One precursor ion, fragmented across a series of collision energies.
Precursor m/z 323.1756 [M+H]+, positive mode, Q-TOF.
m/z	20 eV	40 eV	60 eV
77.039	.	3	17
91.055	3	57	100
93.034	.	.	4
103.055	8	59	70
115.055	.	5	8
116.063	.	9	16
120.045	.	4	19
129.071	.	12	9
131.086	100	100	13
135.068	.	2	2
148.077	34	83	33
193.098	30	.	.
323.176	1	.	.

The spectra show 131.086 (C10H11+) as the strongest signal at low energy, with 91.055 (C7H7+) taking its place at high energy.
Which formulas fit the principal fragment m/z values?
193.098 C10H13N2O2+; 148.077 C9H10NO+; 131.086 C10H11+; 129.071 C10H9+; 120.045 C7H6NO+; 116.063 C9H8+; 103.055 C8H7+; 91.055 C7H7+
Identify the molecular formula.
C20H22N2O2
SMILES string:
O=C(CN1CCOc2ccccc21)NC1(c2ccccc2)CCC1
